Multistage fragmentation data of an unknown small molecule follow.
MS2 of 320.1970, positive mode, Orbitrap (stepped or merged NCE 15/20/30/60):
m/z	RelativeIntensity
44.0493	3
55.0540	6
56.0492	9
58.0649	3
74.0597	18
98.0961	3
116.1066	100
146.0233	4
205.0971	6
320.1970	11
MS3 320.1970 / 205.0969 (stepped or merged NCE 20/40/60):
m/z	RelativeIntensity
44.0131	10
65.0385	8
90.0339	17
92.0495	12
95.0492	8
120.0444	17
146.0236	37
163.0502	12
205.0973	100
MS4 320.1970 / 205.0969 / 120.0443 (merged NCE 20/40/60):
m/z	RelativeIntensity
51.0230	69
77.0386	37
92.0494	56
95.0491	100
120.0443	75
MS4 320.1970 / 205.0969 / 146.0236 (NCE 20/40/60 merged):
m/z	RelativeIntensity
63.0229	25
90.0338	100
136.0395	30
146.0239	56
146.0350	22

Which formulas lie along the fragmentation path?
C17H26N3O3+, minus C6H13NO gives C11H13N2O2+, minus C4H7NO gives C7H6NO+
C17H26N3O3+, minus C6H13NO gives C11H13N2O2+, minus C3H9N gives C8H4NO2+
{"adduct": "[M+H]+", "formula": "C17H25N3O3", "smiles": "CCCNC(=O)c1cccc(NC(=O)N2CCOCC(C)C2)c1"}
